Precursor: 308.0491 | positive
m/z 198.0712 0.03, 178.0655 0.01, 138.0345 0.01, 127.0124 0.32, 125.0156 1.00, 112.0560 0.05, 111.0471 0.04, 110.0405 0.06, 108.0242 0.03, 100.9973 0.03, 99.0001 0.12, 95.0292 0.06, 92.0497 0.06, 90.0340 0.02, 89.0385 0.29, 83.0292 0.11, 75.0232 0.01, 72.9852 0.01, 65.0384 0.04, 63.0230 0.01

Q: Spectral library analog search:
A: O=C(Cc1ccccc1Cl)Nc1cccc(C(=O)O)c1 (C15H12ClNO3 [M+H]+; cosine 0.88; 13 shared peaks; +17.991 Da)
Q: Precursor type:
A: [M+H]+
Q: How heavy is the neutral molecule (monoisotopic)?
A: 307.0411
Q: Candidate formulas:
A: C15H11ClFNO3 (+2.2 ppm), C13H13ClF3NS (+2.9 ppm), C9H13ClF3NO5 (-5.2 ppm), C10H20Cl2FNS2 (+6.5 ppm), C9H14N3O5PS (+8.6 ppm); 69 CHNOPSFCl formulas within 10 ppm
Q: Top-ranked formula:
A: C15H11ClFNO3
Q: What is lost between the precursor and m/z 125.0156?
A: C8H6FNO3
Q: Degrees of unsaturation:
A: 10
Q: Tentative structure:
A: O=C(Cc1cccc(Cl)c1)Nc1ccc(F)c(C(=O)O)c1
Q: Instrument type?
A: Bruker timsTOF Pro 2
Q: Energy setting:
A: 60 eV
Q: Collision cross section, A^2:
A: 173.4
